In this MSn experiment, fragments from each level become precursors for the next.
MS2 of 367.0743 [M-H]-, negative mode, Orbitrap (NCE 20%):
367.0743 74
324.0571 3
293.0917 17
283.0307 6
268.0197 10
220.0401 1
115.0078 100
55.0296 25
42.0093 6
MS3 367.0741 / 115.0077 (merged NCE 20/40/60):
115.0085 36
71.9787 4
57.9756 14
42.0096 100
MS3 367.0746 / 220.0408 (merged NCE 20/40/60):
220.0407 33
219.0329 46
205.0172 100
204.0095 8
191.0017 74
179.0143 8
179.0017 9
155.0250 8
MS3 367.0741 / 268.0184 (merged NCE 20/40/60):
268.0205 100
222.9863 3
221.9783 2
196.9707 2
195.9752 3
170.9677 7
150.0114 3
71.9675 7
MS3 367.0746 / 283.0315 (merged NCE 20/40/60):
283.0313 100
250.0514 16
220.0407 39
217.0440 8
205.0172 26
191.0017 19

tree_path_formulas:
C14H16ClN6O2S-, minus C12H13ClN2O2 gives C2H3N4S-
C14H16ClN6O2S-, minus C2H4N4 gives C12H12ClN2O2S-
{"formula": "C14H17ClN6O2S", "smiles": "Cn1nnnc1SCC(=O)Nc1cc(Cl)ccc1N1CCOCC1"}
